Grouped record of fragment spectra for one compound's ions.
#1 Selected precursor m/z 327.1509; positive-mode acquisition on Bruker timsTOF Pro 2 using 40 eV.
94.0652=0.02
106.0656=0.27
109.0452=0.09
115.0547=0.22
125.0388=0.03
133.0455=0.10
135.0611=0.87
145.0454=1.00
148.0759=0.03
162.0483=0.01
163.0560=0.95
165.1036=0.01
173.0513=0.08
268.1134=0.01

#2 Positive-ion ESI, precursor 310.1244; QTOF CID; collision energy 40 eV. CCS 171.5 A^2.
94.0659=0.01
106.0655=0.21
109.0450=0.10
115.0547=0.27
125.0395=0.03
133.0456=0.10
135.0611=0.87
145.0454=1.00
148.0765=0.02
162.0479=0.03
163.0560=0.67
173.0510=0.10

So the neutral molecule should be 326.1436 from 327.1509 as [M+H]+; 326.1437 from 310.1244 as [M+H-NH3]+.
- Write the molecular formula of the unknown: C19H19FN2O2
- Assign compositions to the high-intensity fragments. from the [M+H]+ precursor, 163.0560 C10H8FO+; 145.0454 C10H6F+; 135.0611 C9H8F+; 115.0547 C9H7+; 106.0656 C7H8N+
- Proposed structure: NC(=O)CCN(C(=O)C1CC1c1cccc(F)c1)c1ccccc1
